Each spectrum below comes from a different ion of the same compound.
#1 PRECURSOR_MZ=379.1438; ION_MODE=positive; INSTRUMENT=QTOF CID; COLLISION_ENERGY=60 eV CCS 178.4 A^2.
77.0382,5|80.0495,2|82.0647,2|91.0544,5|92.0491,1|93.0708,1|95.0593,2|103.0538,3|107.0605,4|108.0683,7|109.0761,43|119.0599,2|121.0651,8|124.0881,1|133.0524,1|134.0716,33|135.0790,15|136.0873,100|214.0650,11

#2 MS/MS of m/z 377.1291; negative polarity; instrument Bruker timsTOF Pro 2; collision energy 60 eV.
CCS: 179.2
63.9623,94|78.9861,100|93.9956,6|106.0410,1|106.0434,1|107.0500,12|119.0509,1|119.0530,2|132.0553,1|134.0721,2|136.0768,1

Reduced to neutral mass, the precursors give 378.1365 from 379.1438 as [M+H]+, 378.1364 from 377.1291 as [M-H]-.
FORMULA	C17H22N4O4S
FRAGMENTS	from the [M+H]+ precursor, 136.0873 C7H10N3+, 134.0716 C7H8N3+, 121.0651 C8H9O+, 109.0761 C6H9N2+, 108.0683 C6H8N2+
SMILES	Cn1ncc2c1CCN(S(C)(=O)=O)C2C(=O)NCCc1cccc(O)c1
